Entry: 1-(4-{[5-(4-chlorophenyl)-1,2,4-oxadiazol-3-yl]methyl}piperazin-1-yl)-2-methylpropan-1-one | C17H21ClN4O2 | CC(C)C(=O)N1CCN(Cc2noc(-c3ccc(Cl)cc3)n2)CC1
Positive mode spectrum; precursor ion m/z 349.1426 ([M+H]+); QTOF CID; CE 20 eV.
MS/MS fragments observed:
+++ (30-100%)	169.135 [C9H17N2O+]
++ (5-30%)	99.093 [C5H11N2+]; 279.101 [C13H16ClN4O+]; 349.143 [C17H22ClN4O2+]
+ (0-5%)	83.061 [C4H7N2+]; 114.092 [C6H12NO+]
CCS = 192.5
